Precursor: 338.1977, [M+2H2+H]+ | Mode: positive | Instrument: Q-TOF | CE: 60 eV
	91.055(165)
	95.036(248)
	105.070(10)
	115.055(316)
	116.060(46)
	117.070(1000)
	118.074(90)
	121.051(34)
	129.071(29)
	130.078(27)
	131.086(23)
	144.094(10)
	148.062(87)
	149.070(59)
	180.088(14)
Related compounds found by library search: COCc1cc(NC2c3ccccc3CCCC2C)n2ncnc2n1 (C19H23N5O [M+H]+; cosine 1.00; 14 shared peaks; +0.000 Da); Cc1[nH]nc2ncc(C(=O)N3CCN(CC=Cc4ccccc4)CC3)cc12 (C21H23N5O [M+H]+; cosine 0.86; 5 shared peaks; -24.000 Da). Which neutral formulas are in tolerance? C19H19N5O (+0.5 ppm), C18H23NO5 (+4.5 ppm), C10H26Cl2FN7 (-5.9 ppm), C15H25ClFN3O2 (-8.4 ppm), C8H25Cl2N9O (+9.6 ppm); 37 CHNOPSFCl formulas within 10 ppm. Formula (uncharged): C18H23NO5. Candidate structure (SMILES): O=C(O)CCN(CC1CCCO1)C(=O)c1ccc2c(c1)CCOC2.
